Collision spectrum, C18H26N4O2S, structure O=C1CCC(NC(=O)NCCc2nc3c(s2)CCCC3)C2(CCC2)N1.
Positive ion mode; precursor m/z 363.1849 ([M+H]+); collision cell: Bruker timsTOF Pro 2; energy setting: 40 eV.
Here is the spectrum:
strong (>30%): 166.0687 [C9H12NS+] 209.0747 [C10H13N2OS+]
medium (5-30%): 138.0915 [C8H12NO+] 154.0684 [C8H12NS+] 183.0953 [C9H15N2S+] 211.0723
weak (<5%): 153.0614 [C8H11NS+] 168.0651
CCS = 187.7
